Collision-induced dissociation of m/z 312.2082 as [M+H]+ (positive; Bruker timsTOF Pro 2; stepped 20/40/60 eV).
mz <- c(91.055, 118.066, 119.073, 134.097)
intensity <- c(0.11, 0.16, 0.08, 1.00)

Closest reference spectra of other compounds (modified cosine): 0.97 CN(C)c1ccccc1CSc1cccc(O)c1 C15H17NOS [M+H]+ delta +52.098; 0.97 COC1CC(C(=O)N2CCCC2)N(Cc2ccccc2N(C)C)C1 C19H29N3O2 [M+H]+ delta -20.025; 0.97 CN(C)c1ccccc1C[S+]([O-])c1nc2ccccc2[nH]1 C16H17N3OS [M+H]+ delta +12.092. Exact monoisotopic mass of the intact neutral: 311.1998. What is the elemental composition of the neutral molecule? C19H25N3O. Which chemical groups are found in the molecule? amide, tertiary amine, aniline nitrogen, benzene ring. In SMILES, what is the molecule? CNC(=O)c1ccc(CN(C)Cc2ccccc2N(C)C)cc1.
